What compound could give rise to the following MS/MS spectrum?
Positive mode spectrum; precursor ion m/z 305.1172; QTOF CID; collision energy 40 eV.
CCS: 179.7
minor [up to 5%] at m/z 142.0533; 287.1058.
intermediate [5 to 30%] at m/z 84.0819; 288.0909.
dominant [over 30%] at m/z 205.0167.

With [M+H]+ as the ion type, we get M = 305.1172 - 1.0073 = 304.1099.
Elemental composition C15H17ClN4O (+2.7 ppm, RDBE 9), picked from 51 formulas within 10 ppm.
Fragment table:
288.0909 C15H15ClN3O+, loss of ammonia (H3N)
205.0167 C10H6ClN2O+, loss of C5H12N2
142.0533 C9H6N2+, loss of C6H12ClN2O
84.0819 C5H10N+, loss of C10H8ClN3O
Fragmentation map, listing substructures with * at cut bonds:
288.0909 *CC1CCCN1C(=O)c1ccn(-c2cccc(Cl)c2)n1
205.0167 *C(=O)c1ccn(-c2cccc(Cl)c2)n1
142.0533 *c1cccc(-n2ccc(*)n2)c1
What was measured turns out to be NCC1CCCN1C(=O)c1ccn(-c2cccc(Cl)c2)n1, i.e. C15H17ClN4O.
